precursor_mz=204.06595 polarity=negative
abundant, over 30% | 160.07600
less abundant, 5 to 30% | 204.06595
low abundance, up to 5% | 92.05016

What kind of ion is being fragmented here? [M-H]-
Candidate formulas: C6H12ClN5O (+0.9 ppm), C9H13F2NS (-2.2 ppm), C6H11F4NO2 (+3.1 ppm), C11H11NO3 (-3.3 ppm); 5 CHNOPSFCl formulas within 5 ppm
Chemical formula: C11H11NO3
Label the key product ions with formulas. 160.07600 C10H10NO-, 92.05016 C6H6N-
What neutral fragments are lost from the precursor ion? CO2 (carbon dioxide) to 160.07600
Structural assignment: O=C(O)C1(C(=O)Nc2ccccc2)CC1
MS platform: Orbitrap ID-X
Which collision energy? 20% (normalized)
